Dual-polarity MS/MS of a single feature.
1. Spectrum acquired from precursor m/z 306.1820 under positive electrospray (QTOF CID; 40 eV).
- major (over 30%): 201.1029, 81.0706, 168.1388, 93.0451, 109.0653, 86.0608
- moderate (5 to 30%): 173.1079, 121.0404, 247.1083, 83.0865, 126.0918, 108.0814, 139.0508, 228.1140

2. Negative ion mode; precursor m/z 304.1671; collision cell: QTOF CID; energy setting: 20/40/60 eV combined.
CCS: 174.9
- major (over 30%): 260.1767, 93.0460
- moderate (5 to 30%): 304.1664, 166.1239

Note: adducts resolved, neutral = 305.1747 from 306.1820 as [M+H]+; 305.1744 from 304.1671 as [M-H]-.
{"formula": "C16H23N3O3", "fragments": "from the [M-H]- precursor, 260.1767 C15H22N3O-, 166.1239 C10H16NO-, 93.0460 C5H5N2-", "smiles": "CC(C)NC(=O)C1CCCC(Nc2cccc(C(=O)O)n2)C1"}
